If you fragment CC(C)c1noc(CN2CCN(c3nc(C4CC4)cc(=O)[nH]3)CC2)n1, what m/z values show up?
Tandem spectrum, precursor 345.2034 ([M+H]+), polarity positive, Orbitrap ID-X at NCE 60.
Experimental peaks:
**30-100%** 178.0978 [C9H12N3O+], 204.1135 [C11H14N3O+]
**5-30%** 56.0494 [C3H6N+], 80.0494 [C5H6N+], 82.0651 [C5H8N+], 110.0601 [C6H8NO+], 135.0554 [C7H7N2O+], 136.0758, 152.0819 [C7H10N3O+], 176.0822 [C9H10N3O+], 202.0979 [C11H12N3O+], 233.1402 [C12H17N4O+]
**0-5%** 44.0495 [C2H6N+], 58.0651 [C3H8N+], 70.0650 [C4H8N+], 164.0822 [C8H10N3O+], 190.0978 [C10H12N3O+], 216.1138 [C12H14N3O+]
